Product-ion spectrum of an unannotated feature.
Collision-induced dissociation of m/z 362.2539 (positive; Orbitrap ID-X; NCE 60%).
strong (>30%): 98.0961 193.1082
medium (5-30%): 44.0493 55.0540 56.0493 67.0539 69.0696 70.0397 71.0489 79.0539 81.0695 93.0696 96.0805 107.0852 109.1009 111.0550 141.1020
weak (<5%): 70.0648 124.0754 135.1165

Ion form [M+H]+; neutral M computed as 362.2539 - 1.0073 = 361.2466.
Note: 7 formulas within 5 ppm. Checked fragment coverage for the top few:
C14H32ClN9 -0.8 ppm, 89%
C19H39NOS2 -1.9 ppm, 74%
C19H31N5O2 -3.2 ppm, 100%
C17H30F3N5 +3.6 ppm, 60%
C19H36FNO2S +4.3 ppm, 60%
C19H31N5O2 explains m/z 141.1020 as C7H13N2O+, a fragment for which C14H32ClN9 has no subformula.
Chosen: C19H31N5O2. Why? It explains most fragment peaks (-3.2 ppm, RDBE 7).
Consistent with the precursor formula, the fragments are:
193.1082 C9H13N4O+, loss of C10H19NO
141.1020 C7H13N2O+, loss of C12H19N3O
98.0961 C6H12N+, loss of C13H20N4O2
93.0696 C7H9+, loss of C12H23N5O2
81.0695 C6H9+, loss of C13H23N5O2
79.0539 C6H7+, loss of C13H25N5O2
70.0397 C2H4N3+, loss of C17H28N2O2
67.0539 C5H7+, loss of C14H25N5O2
44.0493 C2H6N+, loss of C17H26N4O2
This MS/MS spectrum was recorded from O=C(NC1CCOC2(CCCCC2)C1)N1CCCC(Cn2ccnn2)C1, which has the formula C19H31N5O2.
